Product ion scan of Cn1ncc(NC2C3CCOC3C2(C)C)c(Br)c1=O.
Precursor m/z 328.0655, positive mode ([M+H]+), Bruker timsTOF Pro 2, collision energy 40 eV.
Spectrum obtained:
  mz 83.049; h 18
  mz 95.086; h 27
  mz 97.065; h 31
  mz 125.097; h 37
  mz 176.082; h 23
  mz 178.098; h 19
  mz 203.977; h 100
  mz 256.009; h 34
  mz 258.024; h 35
  mz 328.065; h 26
Collision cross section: 161.8
